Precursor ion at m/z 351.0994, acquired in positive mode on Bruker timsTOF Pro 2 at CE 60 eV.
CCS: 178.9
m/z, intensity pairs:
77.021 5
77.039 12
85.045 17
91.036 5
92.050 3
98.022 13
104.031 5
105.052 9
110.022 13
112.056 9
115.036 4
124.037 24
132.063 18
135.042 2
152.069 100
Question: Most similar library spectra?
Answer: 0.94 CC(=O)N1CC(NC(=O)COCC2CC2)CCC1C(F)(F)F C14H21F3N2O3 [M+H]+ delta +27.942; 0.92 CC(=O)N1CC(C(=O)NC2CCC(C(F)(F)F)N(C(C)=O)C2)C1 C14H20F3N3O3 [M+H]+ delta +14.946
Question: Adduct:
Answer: [M+H]+
Question: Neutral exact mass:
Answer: 350.0912
Question: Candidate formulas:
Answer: C19H14F4O2 (-2.5 ppm), C14H17F3N2O3S (+2.6 ppm), C12H21ClF2O7 (-6.5 ppm), C16H18ClF3O3 (+7.0 ppm), C12H17F2N4O4P (-9.8 ppm); 116 CHNOPSFCl formulas within 10 ppm
Question: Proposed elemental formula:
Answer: C14H17F3N2O3S
Question: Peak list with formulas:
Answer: 152.069 C6H9F3N+; 132.063 C6H8F2N+; 124.037 C4H5F3N+; 110.022 C3H3F3N+; 105.052 C5H7F2+; 104.031 C4H4F2N+; 98.022 C2H3F3N+; 77.021 C3H3F2+
Question: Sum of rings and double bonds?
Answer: 6
Question: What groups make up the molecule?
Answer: amide; sulfonamide; benzene ring; piperidine; trifluoromethyl
Question: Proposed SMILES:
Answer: FC(F)(F)C1CCC(NS(=O)(=O)c2ccccc2)CN1C(C)=O
